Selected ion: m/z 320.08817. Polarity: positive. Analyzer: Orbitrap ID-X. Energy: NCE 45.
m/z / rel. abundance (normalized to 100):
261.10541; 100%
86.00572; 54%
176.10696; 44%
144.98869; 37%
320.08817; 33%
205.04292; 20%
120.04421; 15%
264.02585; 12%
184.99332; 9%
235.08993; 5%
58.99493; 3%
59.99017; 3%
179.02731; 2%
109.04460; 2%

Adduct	[M+H-H2O]+
Formula	C15H19N3O2S2
Smiles	CCCCOc1cccc(C(=O)NC(=S)NC2=NCCS2)c1
